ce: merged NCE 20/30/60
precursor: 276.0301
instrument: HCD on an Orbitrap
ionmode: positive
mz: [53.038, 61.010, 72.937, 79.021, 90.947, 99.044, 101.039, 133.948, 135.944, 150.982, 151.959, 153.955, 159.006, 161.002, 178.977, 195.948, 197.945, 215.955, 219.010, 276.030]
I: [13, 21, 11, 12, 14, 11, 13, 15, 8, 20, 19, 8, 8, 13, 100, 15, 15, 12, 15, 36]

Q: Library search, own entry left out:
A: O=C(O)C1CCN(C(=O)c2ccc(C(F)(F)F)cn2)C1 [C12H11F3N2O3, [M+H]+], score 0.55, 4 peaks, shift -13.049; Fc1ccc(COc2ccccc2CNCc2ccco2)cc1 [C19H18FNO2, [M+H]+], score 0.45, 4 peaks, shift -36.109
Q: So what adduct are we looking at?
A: [M+H-H2O]+
Q: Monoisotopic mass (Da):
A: 293.0333
Q: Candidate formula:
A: C11H10F3NO3S
Q: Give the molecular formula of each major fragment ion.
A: 178.977 C6H2F3OS+; 150.982 C5H2F3S+; 99.044 C5H7O2+; 53.038 C4H5+
Q: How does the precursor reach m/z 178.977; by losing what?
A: C5H7NO
Q: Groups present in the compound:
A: carboxylic acid, amide, thiophene, trifluoromethyl
Q: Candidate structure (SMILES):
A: O=C(NCC1(C(=O)O)CC1)c1cscc1C(F)(F)F
